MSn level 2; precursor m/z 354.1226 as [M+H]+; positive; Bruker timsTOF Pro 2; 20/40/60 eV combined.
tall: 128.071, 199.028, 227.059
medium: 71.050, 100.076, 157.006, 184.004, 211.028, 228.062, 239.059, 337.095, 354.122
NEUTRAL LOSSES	H3N (ammonia) to 337.095
FORMULA	C16H20ClN3O4
SMILES	O1CCC(CN)C1c1nc(-c2cc(Cl)c(OCC)c(OC)c2)no1
